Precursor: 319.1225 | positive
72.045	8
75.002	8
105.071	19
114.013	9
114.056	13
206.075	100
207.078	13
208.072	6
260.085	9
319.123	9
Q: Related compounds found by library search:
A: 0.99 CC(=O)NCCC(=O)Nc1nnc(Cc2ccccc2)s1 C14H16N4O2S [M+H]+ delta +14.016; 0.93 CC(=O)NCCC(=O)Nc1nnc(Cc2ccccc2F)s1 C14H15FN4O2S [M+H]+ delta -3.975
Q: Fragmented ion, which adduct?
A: [M+H]+
Q: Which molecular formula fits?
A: C15H18N4O2S
Q: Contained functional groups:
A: amide, benzene ring
Q: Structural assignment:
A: CC(=O)NCCC(=O)Nc1nnc(Cc2ccc(C)cc2)s1
Q: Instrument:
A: Bruker timsTOF Pro 2
Q: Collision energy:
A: stepped 20/40/60 eV
Q: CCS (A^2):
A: 177.0
